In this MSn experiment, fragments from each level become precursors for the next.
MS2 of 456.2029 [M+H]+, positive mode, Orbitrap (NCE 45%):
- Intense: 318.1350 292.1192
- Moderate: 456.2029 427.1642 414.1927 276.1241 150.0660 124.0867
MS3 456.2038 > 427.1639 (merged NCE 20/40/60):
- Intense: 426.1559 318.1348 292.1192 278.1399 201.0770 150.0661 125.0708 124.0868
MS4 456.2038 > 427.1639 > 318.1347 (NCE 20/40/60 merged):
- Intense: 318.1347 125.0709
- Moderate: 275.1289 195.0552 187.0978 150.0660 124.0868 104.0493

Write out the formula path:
C26H26N5O3+ -(C2H5)-> C24H21N5O3+ -(C6H5O2)-> C18H16N5O+
FORMULA: C26H25N5O3
SMILES: CCOc1cc(C2CC(=O)Nc3c2c(-c2ccccc2)nn3-c2nc(C)cc(C)n2)ccc1O
